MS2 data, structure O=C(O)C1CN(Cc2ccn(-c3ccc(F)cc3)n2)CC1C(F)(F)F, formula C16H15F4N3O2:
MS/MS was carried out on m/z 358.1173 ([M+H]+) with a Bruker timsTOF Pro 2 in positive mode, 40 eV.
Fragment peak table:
175.067 : 999 <C10H8FN2+>, 148.056 : 104 <C6H8F2NO+>, 135.049 : 56 <C5H7F2NO+>
CCS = 176.6
